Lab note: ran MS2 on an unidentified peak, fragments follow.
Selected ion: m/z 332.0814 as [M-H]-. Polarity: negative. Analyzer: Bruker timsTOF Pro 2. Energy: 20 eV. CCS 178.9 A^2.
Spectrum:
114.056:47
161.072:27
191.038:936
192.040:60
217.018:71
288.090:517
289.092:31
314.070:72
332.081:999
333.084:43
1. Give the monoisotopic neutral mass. 333.0880
2. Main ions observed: 314.070 C16H13ClN3O2-; 288.090 C15H15ClN3O-; 191.038 C10H8ClN2-
3. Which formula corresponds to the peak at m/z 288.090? C15H15ClN3O-
4. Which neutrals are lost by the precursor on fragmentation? H2O (water) to 314.070, CO2 (carbon dioxide) to 288.090
5. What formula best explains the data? C16H16ClN3O3
6. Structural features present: carboxylic acid; amide; benzene ring; pyrrolidine; pyrazole; aryl chloride
7. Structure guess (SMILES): Cc1c(C(=O)N2CCCC2C(=O)O)cnn1-c1cccc(Cl)c1
